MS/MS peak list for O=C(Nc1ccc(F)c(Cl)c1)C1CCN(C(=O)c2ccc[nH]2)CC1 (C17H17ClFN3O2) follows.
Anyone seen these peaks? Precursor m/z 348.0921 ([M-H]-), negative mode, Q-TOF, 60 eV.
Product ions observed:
pico m/z 144.003, int. 100 C6H4ClFN-
pico m/z 199.088, int. 27 C12H11N2O-
pico m/z 255.071, int. 24 C12H13ClFN2O-
pico m/z 108.025, int. 3 C6H3FN-
CCS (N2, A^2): 181.0
